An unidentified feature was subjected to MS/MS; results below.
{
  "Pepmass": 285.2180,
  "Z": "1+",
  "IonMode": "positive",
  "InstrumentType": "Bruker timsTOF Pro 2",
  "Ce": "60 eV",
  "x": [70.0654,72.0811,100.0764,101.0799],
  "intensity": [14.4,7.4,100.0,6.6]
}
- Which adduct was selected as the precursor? [M+H]+
- Provide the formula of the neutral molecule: C15H28N2O3
- Can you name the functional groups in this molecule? amide, tertiary amine, morpholine
- Structure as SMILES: CC(C)(C)C1OCCC1CNC(=O)CN1CCOCC1
- Which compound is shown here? N-{[(2S,3R)-2-tert-butyloxolan-3-yl]methyl}-2-(morpholin-4-yl)acetamide
